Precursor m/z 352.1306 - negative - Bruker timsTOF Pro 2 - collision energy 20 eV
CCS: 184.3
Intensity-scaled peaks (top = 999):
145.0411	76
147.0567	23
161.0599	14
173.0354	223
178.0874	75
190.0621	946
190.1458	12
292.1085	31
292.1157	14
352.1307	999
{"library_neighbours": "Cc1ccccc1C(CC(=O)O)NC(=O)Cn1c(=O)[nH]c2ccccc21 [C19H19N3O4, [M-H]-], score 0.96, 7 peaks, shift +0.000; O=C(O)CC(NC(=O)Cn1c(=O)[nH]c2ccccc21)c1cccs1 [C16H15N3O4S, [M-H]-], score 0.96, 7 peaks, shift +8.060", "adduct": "[M-H]-", "neutral_mass": "353.1376", "candidate_formulas": "C19H19N3O4 (+0.9 ppm), C15H23F3NO3P (+3.1 ppm), C22H18F3N (-3.6 ppm); 68 CHNOPSFCl formulas within 10 ppm", "formula": "C19H19N3O4", "precursor_ion": "C19H18N3O4-", "groups": "carboxylic acid, amide, benzene ring, imidazole", "name": "3-(4-methylphenyl)-3-[2-(2-oxo-2,3-dihydro-1H-1,3-benzodiazol-1-yl)acetamido]propanoic acid", "smiles": "[nH]1c(=O)n(CC(=O)NC(CC(=O)O)c2ccc(C)cc2)c2ccccc12"}
